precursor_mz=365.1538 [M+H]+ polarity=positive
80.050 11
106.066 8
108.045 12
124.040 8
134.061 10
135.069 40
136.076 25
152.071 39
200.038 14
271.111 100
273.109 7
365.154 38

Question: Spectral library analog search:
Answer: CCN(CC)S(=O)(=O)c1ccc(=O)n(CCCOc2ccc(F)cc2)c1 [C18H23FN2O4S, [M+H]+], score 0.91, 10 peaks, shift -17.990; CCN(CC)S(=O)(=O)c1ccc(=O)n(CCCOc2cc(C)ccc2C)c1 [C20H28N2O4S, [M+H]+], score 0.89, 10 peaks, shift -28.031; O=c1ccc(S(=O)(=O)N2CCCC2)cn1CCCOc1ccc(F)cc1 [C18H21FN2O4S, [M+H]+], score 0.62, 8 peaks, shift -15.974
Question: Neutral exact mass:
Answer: 364.1457
Question: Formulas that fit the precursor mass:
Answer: C18H24N2O4S (+2.3 ppm), C15H22F2N2O6 (+5.3 ppm), C11H24F3N4O4P (-6.0 ppm), C11H16F4N10 (-8.3 ppm), C15H26ClFN4OS (-9.5 ppm); 89 CHNOPSFCl formulas within 10 ppm
Question: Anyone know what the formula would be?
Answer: C18H24N2O4S
Question: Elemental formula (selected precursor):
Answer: C18H25N2O4S+
Question: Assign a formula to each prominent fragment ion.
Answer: 271.111 C12H19N2O3S+; 152.071 C8H10NO2+; 135.069 C8H9NO+
Question: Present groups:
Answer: sulfonamide; benzene ring; pyridine
Question: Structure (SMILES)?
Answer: CCN(CC)S(=O)(=O)c1ccc(=O)n(CCCOc2ccccc2)c1
Question: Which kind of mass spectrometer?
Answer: Bruker timsTOF Pro 2
Question: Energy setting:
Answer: stepped 20/40/60 eV
Question: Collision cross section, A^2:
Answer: 188.9
